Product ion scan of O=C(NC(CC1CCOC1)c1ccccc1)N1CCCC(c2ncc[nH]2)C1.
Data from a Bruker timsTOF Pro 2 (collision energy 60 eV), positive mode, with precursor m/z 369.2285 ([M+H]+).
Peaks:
HIGH, >30%: 91.0549 [C7H7+] 123.0923 [C7H11N2+] 128.0625 [C10H8+] 129.0703 [C10H9+] 135.0921 [C8H11N2+] 178.0981 [C9H12N3O+]
MID, 5-30%: 81.0456 [C4H5N2+] 82.0530 [C4H6N2+] 95.0610 [C5H7N2+] 107.0609 [C6H7N2+] 115.0548 [C9H7+] 121.0764 [C7H9N2+] 122.0840 [C7H10N2+] 127.0547 [C10H7+] 131.0861 [C10H11+] 133.0767 [C8H9N2+] 141.0702 [C11H9+] 142.0781 [C11H10+] 149.0715 [C8H9N2O+] 152.1189 [C8H14N3+]
Ion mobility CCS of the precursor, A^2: 190.3
